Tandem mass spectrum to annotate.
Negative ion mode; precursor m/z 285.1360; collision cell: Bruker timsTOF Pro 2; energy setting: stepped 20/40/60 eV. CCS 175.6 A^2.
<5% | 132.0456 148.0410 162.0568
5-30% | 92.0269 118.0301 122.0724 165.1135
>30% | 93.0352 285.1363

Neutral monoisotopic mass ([M-H]-): 285.1360 + 1.0073 = 286.1433 Da
Candidate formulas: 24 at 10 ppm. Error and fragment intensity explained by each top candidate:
C15H18N4O2 +1.1 ppm, 100%
C8H18N10S -1.3 ppm, 100%
C10H19ClN8 +4.0 ppm, 100%
Coverage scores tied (C15H18N4O2, C8H18N10S); formula set to C15H18N4O2 (+1.1 ppm, RDBE 9).
Fragment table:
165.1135 C8H13N4-, loss of C7H4O2
132.0456 C8H6NO-, loss of C7H11N3O
122.0724 C6H8N3-, loss of C9H9NO2
118.0301 C7H4NO-, loss of C8H13N3O
93.0352 C6H5O-, loss of C9H12N4O
Give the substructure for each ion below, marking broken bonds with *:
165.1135 *NCCNc1nc(C)cc(C)n1
132.0456 *CNC(=O)c1ccc(*)cc1
122.0724 *Nc1nc(C)cc(C)n1
118.0301 *NC(=O)c1ccc(*)cc1
Conclusion: N-{2-[(4,6-dimethylpyrimidin-2-yl)amino]ethyl}-4-hydroxybenzamide, C15H18N4O2, c1(O)ccc(C(=O)NCCNc2nc(C)cc(C)n2)cc1.
